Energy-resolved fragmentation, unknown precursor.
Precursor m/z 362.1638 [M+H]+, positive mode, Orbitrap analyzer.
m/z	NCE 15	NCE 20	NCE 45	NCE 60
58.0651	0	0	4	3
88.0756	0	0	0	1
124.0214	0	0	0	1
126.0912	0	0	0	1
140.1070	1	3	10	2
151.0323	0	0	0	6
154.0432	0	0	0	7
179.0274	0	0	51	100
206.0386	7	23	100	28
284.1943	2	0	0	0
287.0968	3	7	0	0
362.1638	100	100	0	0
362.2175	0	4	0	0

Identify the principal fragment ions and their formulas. 206.0386 C9H8N3OS+
Candidate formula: C17H23N5O2S
Deduced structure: CCc1csc(-n2cc(C(=O)N3CCC4OCCN(C)C4C3)cn2)n1
